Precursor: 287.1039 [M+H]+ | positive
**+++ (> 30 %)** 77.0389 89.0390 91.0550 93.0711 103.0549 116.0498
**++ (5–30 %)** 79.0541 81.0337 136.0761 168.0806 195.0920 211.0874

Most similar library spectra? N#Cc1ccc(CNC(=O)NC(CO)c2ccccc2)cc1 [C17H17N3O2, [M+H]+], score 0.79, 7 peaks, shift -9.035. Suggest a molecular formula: C15H14N2O4. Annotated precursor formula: C15H15N2O4+. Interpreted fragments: 116.0498 C8H6N+; 103.0549 C8H7+; 91.0550 C7H7+; 89.0390 C7H5+; 77.0389 C6H5+. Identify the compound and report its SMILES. O=C(O)c1ccc(C(=O)N2CCCC2c2ccco2)cn1. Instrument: Bruker timsTOF Pro 2. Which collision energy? 60 eV. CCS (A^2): 163.3.
